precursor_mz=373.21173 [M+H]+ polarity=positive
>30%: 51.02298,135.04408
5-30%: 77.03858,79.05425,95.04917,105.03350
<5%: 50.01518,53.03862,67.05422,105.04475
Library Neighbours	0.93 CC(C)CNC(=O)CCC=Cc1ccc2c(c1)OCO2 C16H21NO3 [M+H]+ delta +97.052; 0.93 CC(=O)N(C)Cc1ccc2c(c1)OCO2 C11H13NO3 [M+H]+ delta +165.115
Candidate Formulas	C19H30F2N2OS (-0.6 ppm), C21H28N2O4 (-1.2 ppm), C21H34ClFS (-2.5 ppm), C14H28N8O2S (-3.1 ppm), C20H31F2O2P (+4.0 ppm); 27 CHNOPSFCl formulas within 5 ppm
Formula	C21H28N2O4
Fragments	135.04408 C8H7O2+, 105.03350 C7H5O+, 95.04917 C6H7O+, 77.03858 C6H5+, 51.02298 C4H3+
Groups	amide; lactam; benzene ring
Smiles	CN1CCC(C(=O)N(Cc2ccc3c(c2)OCO3)C2CCCCC2)CC1=O
Instrument	Orbitrap ID-X, MSn scans merged into one pseudo-MS2
Collision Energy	stepped or merged NCE 15/20/40/60
